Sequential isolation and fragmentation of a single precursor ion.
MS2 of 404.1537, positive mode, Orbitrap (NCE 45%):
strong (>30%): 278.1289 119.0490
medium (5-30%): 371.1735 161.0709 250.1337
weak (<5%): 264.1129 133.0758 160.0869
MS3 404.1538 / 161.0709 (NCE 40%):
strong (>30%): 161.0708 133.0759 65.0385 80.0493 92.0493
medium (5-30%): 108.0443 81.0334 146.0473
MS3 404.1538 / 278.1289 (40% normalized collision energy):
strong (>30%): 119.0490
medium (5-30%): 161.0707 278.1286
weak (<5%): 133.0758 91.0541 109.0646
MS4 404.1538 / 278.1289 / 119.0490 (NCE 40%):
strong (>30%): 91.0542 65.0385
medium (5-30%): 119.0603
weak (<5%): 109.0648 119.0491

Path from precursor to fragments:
C22H22N5OS+, minus C5H6N2S gives C17H16N3O+, minus C9H9N3 gives C8H7O+
{"adduct": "[M+H]+", "formula": "C22H21N5OS", "smiles": "Cc1ccc(C(=O)Nc2ccc3c(c2)nc(CSc2nccc(C)n2)n3C)cc1", "name": "4-methyl-N-(1-methyl-2-{[(4-methyl-2-pyrimidinyl)sulfanyl]methyl}-1H-benzimidazol-5-yl)benzamide"}
